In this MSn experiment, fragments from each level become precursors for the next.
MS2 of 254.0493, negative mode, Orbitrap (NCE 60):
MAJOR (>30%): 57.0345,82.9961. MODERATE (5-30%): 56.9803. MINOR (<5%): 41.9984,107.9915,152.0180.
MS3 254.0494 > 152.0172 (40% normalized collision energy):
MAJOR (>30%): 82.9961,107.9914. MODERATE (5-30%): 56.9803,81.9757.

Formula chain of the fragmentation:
C11H12NO4S- -(C4H6O3)-> C7H6NOS-
Q: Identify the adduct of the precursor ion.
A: [M-H]-
Q: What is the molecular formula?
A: C11H13NO4S
Q: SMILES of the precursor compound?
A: O=C(O)CC1COCCN1C(=O)c1ccsc1
